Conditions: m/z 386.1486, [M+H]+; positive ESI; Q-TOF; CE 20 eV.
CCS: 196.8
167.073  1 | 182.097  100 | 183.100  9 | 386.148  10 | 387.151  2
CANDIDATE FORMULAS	C21H18F3N3O (+2.9 ppm), C19H15N9O (+3.6 ppm), C20H26ClF2NS (-7.6 ppm); 104 CHNOPSFCl formulas within 10 ppm
FORMULA	C21H18F3N3O
PRECURSOR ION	C21H19F3N3O+
SMILES	Cc1ccc(C(NC(=O)c2ccc(C(F)(F)F)nc2C)c2ccccn2)cc1
NAME	2-methyl-N-[(4-methylphenyl)(pyridin-2-yl)methyl]-6-(trifluoromethyl)pyridine-3-carboxamide
